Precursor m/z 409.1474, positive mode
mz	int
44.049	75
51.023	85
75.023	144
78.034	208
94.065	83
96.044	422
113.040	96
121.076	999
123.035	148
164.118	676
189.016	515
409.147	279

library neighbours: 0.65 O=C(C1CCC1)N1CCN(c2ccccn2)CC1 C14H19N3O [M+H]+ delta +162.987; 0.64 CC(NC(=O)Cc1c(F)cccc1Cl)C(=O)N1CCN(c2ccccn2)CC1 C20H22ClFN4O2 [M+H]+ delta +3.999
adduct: [M+H]+
neutral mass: 408.1409
formula: C19H19F3N4O3
precursor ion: C19H20F3N4O3+
groups: amide, benzene ring, pyridine, piperazine, trifluoromethyl
smiles: O=C(NCC(=O)N1CCN(c2ccccn2)CC1)c1ccc(OC(F)(F)F)cc1
name: N-{2-OXO-2-[4-(PYRIDIN-2-YL)PIPERAZIN-1-YL]ETHYL}-4-(TRIFLUOROMETHOXY)BENZAMIDE
instrument: Orbitrap ID-X, MSn scans merged into one pseudo-MS2
collision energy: merged NCE 20/30/40/60
